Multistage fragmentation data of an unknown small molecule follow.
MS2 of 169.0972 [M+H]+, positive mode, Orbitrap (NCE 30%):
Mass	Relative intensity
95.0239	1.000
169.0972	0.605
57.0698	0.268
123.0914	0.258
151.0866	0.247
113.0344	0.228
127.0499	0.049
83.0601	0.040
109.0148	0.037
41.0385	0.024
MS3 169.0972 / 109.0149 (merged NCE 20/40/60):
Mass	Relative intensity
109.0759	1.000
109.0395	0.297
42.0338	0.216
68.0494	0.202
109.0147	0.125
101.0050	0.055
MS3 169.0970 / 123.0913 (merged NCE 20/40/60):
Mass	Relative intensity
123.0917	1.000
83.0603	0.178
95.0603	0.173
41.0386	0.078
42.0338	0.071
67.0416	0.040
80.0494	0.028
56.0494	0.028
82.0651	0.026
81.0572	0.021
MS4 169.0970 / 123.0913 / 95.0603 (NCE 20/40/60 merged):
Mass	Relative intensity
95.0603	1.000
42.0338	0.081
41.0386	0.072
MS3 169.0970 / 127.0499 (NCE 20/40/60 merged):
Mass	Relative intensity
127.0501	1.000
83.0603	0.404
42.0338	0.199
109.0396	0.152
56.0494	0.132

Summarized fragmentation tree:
C8H13N2O2+, minus C3H10N gives C5H3NO2+
C8H13N2O2+, minus CH2O2 gives C7H11N2+, minus C2H4 gives C5H7N2+
C8H13N2O2+, minus C3H6 gives C5H7N2O2+
1. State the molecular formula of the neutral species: C8H12N2O2
2. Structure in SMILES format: CC(C)Cn1ccc(C(=O)O)n1
3. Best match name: 1-ISOBUTYL-1H-PYRAZOLE-3-CARBOXYLIC ACID
